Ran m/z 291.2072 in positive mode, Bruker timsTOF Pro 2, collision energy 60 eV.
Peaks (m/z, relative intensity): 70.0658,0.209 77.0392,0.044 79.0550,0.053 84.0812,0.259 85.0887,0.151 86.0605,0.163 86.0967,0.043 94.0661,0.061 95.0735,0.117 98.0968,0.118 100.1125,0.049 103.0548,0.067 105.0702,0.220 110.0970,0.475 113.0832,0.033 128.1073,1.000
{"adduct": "[M+H]+", "formula": "C17H26N2O2", "smiles": "CC1CN(CCC(=O)NC(C)c2ccccc2)CC(C)O1"}
